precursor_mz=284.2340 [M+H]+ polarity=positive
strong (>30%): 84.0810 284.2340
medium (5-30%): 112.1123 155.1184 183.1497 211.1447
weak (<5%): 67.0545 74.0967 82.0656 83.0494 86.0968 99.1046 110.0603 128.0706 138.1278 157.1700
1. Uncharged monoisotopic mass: 283.2260
2. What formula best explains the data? C15H29N3O2
3. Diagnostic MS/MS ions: 84.0810 = tetrahydropyridinium (piperidine type)
4. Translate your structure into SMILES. C(C)N(CC)C1CCN(C(=O)NCC2CCCO2)CC1
5. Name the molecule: 4-(diethylamino)-N-[(oxolan-2-yl)methyl]piperidine-1-carboxamide
6. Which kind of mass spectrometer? Bruker timsTOF Pro 2
7. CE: stepped 20/40/60 eV
8. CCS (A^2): 164.3
